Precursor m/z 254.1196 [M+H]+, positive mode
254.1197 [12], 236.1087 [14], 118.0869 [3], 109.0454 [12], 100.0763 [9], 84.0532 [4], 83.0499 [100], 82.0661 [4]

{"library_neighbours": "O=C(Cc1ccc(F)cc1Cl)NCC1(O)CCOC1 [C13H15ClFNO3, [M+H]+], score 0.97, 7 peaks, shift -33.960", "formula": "C13H16FNO3", "fragments": "236.1087 C13H15FNO2+; 109.0454 C7H6F+; 83.0499 C5H7O+", "diagnostic_ions": "109.0454 = fluorobenzyl", "smiles": "O=C(Cc1cccc(F)c1)NCC1(O)CCOC1", "instrument": "Bruker timsTOF Pro 2", "collision_energy": "20 eV", "ccs": "157.6"}
